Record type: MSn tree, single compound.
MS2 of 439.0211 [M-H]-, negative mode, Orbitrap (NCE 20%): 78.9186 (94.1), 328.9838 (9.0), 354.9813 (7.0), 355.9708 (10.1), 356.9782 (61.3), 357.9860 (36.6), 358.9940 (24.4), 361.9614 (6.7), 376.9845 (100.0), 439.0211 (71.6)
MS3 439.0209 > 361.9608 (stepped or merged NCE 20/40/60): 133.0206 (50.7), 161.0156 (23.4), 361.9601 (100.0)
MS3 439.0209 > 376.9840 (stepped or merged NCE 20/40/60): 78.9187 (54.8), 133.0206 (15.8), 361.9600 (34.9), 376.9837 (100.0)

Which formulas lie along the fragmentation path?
C17H14BrF2N4O3- -(C2H6O2)-> C15H8BrF2N4O-
What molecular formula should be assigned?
C17H15BrF2N4O3
What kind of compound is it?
Benzoic acids and derivatives
Canonical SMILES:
Cn1cnc2c(F)c(Nc3ccc(Br)cc3F)c(C(=O)NOCCO)cc21
Record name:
Binimetinib
